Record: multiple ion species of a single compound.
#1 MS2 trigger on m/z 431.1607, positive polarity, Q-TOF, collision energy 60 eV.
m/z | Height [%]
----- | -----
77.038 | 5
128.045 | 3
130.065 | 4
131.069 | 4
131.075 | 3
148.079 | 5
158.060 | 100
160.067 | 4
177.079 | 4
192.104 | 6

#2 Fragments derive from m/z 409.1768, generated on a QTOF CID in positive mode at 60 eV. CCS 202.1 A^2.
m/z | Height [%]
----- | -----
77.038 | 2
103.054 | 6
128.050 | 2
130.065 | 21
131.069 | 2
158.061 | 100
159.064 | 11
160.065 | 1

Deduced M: 408.1715 from 431.1607 as [M+Na]+, 408.1695 from 409.1768 as [M+H]+.
{"formula": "C23H24N2O5", "fragments": "from the [M+Na]+ precursor, 192.104 C11H14NO2+; 177.079 C10H11NO2+; 158.060 C10H8NO+; 148.079 C9H10NO+; 77.038 C6H5+", "smiles": "COc1cc2c(cc1OC)CCN(C(=O)c1cn(C)c3ccccc13)C2CC(=O)O"}
